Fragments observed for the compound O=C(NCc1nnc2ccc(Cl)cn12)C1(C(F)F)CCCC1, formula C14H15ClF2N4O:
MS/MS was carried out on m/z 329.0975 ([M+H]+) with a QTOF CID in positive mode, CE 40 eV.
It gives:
166.018, 100; 99.061, 98 C6H8F+; 154.018, 78; 329.098, 60 C14H16ClF2N4O+
127.007, 30; 209.023, 22 C8H6ClN4O+; 119.067, 19 C6H9F2+; 129.022, 14
79.055, 14; 147.063, 11 C7H9F2O+; 128.014, 11; 111.996, 10
99.996, 7; 77.039, 7; 139.007, 5; 92.038, 3
281.096, 3 C13H15ClFN4+
Ion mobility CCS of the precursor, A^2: 170.5
